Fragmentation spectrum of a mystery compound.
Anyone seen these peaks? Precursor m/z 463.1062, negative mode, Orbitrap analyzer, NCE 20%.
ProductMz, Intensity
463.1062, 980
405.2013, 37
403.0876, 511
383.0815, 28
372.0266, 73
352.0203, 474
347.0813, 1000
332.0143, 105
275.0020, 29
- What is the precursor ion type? [M-H]-
- Exact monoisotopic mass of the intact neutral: 464.1151
- Which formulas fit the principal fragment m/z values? 403.0876 C18H14ClF2N6O-
- Anyone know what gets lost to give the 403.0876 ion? F3H3
- Formula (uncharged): C18H18ClF5N6O
- Unsaturation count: 10
- Substructure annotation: secondary amine, benzene ring, pyrimidine, trifluoromethyl, aryl fluoride, aryl chloride
- Predicted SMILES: N(c1c(-c2c(F)cc(OCCCNC)cc2F)c(Cl)nc2ncnn12)C(C)C(F)(F)F
- Give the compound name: Cevipabulin
